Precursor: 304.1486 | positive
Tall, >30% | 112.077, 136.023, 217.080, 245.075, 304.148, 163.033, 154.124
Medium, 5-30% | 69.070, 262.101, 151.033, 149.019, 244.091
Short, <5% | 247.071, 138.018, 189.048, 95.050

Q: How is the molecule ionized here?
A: [M+H]+
Q: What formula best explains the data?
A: C16H21N3OS
Q: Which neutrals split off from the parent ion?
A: C3H6 (propene) to 262.101
Q: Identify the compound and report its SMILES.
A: C1CC(C(=O)NC(C)C)CCN1c1snc2ccccc12
Q: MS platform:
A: Bruker timsTOF Pro 2
Q: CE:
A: 40 eV
Q: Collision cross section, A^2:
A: 173.8
